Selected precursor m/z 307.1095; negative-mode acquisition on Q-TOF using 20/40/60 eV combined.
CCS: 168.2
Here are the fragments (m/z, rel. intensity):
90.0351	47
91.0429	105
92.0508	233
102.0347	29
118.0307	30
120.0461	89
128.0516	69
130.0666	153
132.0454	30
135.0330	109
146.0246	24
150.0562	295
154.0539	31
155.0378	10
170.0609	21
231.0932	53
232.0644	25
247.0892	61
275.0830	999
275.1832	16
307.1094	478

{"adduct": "[M-H]-", "formula": "C18H16N2O3", "rdbe": "12", "class": "Benzenoids > Benzene and substituted derivatives", "smiles": "COC(=O)c1ccccc1NC(=O)Cc1c[nH]c2ccccc12", "name": "methyl 2-[2-(1H-indol-3-yl)acetamido]benzoate"}
